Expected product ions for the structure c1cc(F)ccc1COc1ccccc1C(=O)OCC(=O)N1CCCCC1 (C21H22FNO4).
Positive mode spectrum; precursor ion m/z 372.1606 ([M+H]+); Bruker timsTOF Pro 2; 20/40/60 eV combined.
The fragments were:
m/z 109.0451,"1.00" "C7H6F+";229.0667,"0.28" "C14H10FO2+";144.1023,"0.10" "C7H14NO2+";83.0293,"0.04".
